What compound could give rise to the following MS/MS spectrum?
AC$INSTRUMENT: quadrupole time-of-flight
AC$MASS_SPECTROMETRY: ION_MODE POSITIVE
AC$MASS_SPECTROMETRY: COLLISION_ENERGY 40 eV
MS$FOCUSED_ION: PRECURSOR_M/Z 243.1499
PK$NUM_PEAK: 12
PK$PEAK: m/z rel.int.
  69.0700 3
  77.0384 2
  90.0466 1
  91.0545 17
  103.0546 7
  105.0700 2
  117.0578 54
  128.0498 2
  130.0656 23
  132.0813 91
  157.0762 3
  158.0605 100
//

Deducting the [M+H]+ adduct from the precursor gives 243.1499 - 1.0073 = 242.1426 Da.
There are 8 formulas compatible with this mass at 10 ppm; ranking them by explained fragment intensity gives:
C15H18N2O +2.9 ppm, 99%
C8H15FN8 +9.3 ppm, 67%
C7H20ClFN6 +1.7 ppm, 34%
C13H23O2P -3.9 ppm, 8%
With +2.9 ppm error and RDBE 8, C15H18N2O fits the fragments better than the alternatives.
Major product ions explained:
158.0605 C10H8NO+, loss of C5H11N
157.0762 C10H9N2+, loss of C5H10O
132.0813 C9H10N+, loss of C6H9NO
130.0656 C9H8N+, loss of C6H11NO; indolylmethyl (quinolinium)
117.0578 C8H7N+, loss of C7H12NO
69.0700 C5H9+, loss of C10H10N2O
Each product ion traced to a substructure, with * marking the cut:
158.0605 *C(=O)c1cn(C)c2ccccc12
132.0813 *c1cn(C)c2ccccc12
130.0656 *c1cn(C)c2ccccc12
117.0578 *c1cn(*)c2ccccc12
Answer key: N-cyclopentyl-1-methyl-1H-indole-3-carboxamide (C15H18N2O); SMILES C(=O)(NC1CCCC1)c1cn(C)c2ccccc12
